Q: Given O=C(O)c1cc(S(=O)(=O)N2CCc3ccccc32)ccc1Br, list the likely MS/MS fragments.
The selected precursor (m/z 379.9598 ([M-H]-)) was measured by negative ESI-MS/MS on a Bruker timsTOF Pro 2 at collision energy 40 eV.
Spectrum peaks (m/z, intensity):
strong (>30%): 118.0649 [C8H8N-]
medium (5-30%): 78.9190 [Br-] 217.9008 218.9153
